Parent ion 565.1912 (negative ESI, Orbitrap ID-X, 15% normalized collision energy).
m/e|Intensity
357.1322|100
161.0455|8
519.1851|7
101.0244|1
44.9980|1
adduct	[M+HCOO]-
formula	C26H32O11
precursor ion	C27H33O13-
rdbe	11
class	Lignan glycosides
np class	Shikimates and Phenylpropanoids; Lignans; Furofuranoid lignans
groups	phenol, alcohol, methoxy, glycoside, benzene ring
smiles	c1c(C2OCC3C(c4ccc(O)c(OC)c4)OCC23)ccc(OC2OC(CO)C(O)C(O)C2O)c1OC
name	Symplocosin
reported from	Cistanche tubulosa, Cistanche phelypaea, Balanophora japonica, Valeriana officinalis, among others
